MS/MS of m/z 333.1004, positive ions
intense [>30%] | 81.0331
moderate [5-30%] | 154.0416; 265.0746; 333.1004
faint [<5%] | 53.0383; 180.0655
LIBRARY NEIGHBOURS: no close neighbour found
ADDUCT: [M+H]+
CANDIDATE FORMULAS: C17H17ClN2O3 (+1.1 ppm), C15H19ClF2N2S (+1.7 ppm), C14H18ClFN2O4 (-2.4 ppm), C13H10F2N8O (-4.3 ppm); 37 CHNOPSFCl formulas within 5 ppm
FORMULA: C17H17ClN2O3
PRECURSOR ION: C17H18ClN2O3+
FRAGMENTS: 265.0746 C13H14ClN2O2+; 180.0655 C9H10NO3+; 154.0416 C8H9ClN+; 81.0331 C5H5O+
SMILES: C1C(=O)N(c2ccc(C)c(Cl)c2)CC1C(=O)NCc1ccco1
INSTRUMENT: Orbitrap ID-X
COLLISION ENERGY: NCE 20
